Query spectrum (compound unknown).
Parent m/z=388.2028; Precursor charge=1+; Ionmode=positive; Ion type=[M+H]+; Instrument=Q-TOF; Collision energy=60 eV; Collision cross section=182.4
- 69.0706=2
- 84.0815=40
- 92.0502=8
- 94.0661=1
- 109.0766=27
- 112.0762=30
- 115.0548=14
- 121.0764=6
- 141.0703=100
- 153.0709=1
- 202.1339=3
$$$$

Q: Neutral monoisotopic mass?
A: 387.1947
Q: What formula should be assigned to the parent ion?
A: C24H26N3O2+
Q: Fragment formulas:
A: 141.0703 C11H9+, 112.0762 C6H10NO+, 109.0766 C6H9N2+, 92.0502 C6H6N+, 84.0815 C5H10N+
Q: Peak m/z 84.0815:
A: C5H10N+
Q: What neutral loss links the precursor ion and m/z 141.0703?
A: C13H17N3O2
Q: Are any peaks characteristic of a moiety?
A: 84.0815 = tetrahydropyridinium (piperidine type)
Q: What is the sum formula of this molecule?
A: C24H25N3O2
Q: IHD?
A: 14
Q: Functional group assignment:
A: amide, benzene ring, pyridine, piperidine
Q: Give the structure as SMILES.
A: c1cc(C)nc(NC(=O)C2CCCN(C(=O)Cc3cccc4ccccc34)C2)c1
